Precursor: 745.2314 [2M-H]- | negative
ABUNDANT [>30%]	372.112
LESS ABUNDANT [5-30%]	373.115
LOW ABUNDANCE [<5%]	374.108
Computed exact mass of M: 373.1193. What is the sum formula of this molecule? C19H20ClN3O3. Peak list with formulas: 372.112 C19H19ClN3O3-. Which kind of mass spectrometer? Bruker timsTOF Pro 2. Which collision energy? 40 eV. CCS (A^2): 269.9.
